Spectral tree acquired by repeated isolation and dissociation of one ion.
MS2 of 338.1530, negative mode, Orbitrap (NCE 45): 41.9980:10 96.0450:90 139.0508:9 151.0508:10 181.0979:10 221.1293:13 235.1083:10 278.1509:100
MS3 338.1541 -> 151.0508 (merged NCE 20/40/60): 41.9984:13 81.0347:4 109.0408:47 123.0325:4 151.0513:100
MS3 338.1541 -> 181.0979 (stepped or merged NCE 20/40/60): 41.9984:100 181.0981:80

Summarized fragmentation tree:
C16H24N3O3S- -(C9H17NOS)-> C7H7N2O2-
C16H24N3O3S- -(C7H11NOS)-> C9H13N2O2-
{"adduct": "[M-H]-", "formula": "C16H25N3O3S", "smiles": "c1(C)noc(C)c1C(=O)NCC1(N2CCSCC2)CCOCC1"}
